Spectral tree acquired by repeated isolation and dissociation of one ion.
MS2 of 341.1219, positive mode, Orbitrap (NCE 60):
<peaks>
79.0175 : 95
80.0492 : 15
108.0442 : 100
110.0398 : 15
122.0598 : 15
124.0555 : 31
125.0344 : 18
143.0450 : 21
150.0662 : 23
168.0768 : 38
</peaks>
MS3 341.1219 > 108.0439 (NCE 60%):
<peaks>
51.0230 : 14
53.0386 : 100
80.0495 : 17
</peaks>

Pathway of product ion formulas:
C15H16F3N4O2+ -(C9H10F3N3O)-> C6H6NO+
{"adduct": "[M+H]+", "formula": "C15H15F3N4O2", "smiles": "O=C(CCc1ccc(=O)[nH]c1)N1CCn2nc(C(F)(F)F)cc2C1"}
